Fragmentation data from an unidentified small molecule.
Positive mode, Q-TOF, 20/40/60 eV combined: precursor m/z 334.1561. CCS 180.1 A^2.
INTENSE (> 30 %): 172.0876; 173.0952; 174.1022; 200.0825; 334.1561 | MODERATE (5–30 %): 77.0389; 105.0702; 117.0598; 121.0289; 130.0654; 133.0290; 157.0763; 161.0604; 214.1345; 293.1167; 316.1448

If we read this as [M+H]+, the neutral should be 334.1561 - 1.0073 = 333.1488 Da.
47 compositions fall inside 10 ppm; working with C20H19N3O2 (+3.3 ppm; RDBE 13).
Main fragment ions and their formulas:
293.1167 C17H15N3O2+, loss of C3H5
214.1345 C13H16N3+, loss of C7H4O2
200.0825 C11H10N3O+, loss of C9H10O
174.1022 C10H12N3+, loss of C10H8O2
172.0876 C10H10N3+, loss of C10H10O2
161.0604 C10H9O2+, loss of C10H11N3
121.0289 C7H5O2+, loss of C13H15N3
Suggested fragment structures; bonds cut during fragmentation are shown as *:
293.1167 *Oc1ccccc1C(=O)Nc1nn(-c2ccccc2)cc1C
200.0825 *C(=O)Nc1nn(-c2ccccc2)cc1C
174.1022 *Nc1nn(-c2ccccc2)cc1C
172.0876 *Nc1nn(-c2ccccc2)cc1C
ID: C=CCOc1ccccc1C(=O)Nc1nn(-c2ccccc2)cc1C  FORMULA: C20H19N3O2
